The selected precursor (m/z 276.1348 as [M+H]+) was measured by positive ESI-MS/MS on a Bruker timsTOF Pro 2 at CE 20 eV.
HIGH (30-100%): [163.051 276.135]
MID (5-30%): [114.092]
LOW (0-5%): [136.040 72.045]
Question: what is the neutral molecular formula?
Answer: C14H17N3O3
Question: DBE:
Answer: 8
Question: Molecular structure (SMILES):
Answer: CC(C)NC(=O)CCOC(=O)c1ccn2cncc2c1
